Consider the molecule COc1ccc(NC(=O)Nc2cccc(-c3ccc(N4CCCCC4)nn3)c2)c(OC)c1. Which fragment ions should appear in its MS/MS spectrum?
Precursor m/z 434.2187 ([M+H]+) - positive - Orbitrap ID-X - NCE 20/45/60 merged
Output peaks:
84.081 8
122.060 2
139.063 6
154.086 8
155.060 2
198.066 21
225.077 2
255.160 4
281.140 100
434.218 85
